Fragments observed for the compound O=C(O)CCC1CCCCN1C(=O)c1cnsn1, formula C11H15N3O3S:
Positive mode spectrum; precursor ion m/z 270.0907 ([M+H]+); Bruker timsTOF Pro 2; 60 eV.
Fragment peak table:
**above 30% of base peak** 85.970 112.981 [C3HN2OS+]
**5-30%** 84.986 [C2HN2S+]
**below 5%** 77.039 [C6H5+] 79.055 [C6H7+] 81.071 [C6H9+]
Collision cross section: 155.5
